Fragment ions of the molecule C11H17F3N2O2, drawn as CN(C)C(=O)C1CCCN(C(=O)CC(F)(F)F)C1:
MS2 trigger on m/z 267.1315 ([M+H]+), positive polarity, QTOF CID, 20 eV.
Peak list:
TALL, > 30 %: 222.074 [C9H11F3NO2+]	267.132 [C11H18F3N2O2+]
MEDIUM, 5–30 %: 112.076 [C6H10NO+]	194.080 [C8H11F3NO+]
SHORT, ≤ 5 %: 84.081 [C5H10N+]
